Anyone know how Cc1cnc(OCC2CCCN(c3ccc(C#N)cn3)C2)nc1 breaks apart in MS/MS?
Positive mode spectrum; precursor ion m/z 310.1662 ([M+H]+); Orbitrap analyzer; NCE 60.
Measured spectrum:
>30%: [146.071 [C8H8N3+]]
5-30%: [132.055 [C7H6N3+]	200.118 [C12H14N3+]]
<5%: [79.054 [C6H7+]	81.070 [C6H9+]	91.054	119.060 [C7H7N2+]	121.039 [C6H5N2O+]	172.087 [C10H10N3+]]
